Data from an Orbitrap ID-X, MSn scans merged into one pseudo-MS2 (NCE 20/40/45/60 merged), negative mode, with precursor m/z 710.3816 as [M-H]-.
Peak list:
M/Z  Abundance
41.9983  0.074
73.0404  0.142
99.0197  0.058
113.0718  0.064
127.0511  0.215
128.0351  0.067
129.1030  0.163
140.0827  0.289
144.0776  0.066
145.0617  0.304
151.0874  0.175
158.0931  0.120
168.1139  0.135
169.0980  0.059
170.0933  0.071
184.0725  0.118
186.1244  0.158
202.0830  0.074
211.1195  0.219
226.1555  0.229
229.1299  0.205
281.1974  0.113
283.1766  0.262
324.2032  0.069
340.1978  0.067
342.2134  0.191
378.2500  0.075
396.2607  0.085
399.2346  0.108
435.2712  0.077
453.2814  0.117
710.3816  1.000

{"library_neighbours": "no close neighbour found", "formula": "C31H53N9O10", "precursor_ion": "C31H52N9O10-", "groups": "carboxylic acid; amide; primary amine; pyrrolidine", "name": "Gplgiagq", "smiles": "C(CC(NC(=O)CNC(=O)C(C)NC(=O)C(NC(=O)CNC(=O)C(CC(C)C)NC(=O)C1CCCN1C(=O)CN)C(C)CC)C(=O)O)C(N)=O"}
